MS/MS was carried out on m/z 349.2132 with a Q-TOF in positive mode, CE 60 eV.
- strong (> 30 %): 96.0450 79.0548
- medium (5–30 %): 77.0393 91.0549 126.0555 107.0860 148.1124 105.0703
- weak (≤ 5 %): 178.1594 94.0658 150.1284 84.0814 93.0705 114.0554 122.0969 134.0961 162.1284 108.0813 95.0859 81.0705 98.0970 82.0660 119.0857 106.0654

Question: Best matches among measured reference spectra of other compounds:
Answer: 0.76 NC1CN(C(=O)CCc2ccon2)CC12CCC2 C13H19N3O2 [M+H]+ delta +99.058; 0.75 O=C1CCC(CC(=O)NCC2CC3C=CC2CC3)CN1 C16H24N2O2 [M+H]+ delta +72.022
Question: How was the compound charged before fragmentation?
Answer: [M+H]+
Question: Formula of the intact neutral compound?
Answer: C19H28N2O4
Question: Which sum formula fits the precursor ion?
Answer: C19H29N2O4+
Question: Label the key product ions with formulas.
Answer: 96.0450 C5H6NO+; 79.0548 C6H7+; 77.0393 C6H5+
Question: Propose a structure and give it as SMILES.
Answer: Cc1cc(COCC(=O)N2CC(C)(C)OC3(CC4CCC3C4)C2)no1
